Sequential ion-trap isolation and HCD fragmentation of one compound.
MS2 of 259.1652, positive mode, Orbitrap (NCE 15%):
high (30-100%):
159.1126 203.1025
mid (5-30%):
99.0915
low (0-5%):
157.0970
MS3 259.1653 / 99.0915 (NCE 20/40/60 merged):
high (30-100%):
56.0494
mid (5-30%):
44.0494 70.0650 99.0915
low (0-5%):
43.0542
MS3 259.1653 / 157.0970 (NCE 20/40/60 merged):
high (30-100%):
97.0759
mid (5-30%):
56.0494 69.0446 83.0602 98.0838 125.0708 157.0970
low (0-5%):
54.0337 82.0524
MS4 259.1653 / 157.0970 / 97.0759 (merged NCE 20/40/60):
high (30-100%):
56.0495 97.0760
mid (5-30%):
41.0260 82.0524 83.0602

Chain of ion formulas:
C12H23N2O4+, minus C7H12O4 gives C5H11N2+
C12H23N2O4+, minus C5H10O2 gives C7H13N2O2+, minus C2H4O2 gives C5H9N2+
{"adduct": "[M+H]+", "formula": "C12H22N2O4", "smiles": "O=C(OC(C)(C)C)N1CC(C(=O)OC)NCC1C"}
